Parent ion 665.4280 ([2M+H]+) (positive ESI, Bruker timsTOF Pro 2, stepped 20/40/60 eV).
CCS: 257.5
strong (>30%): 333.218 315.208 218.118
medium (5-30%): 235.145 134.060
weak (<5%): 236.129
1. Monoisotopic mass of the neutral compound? 332.2100
2. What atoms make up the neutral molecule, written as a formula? C19H28N2O3
3. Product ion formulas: 333.218 C19H29N2O3+, 315.208 C19H27N2O2+, 218.118 C13H16NO2+
4. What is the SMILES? Cc1cc(C(=O)NCCC2(O)CCC2)ccc1NC(=O)CC(C)C
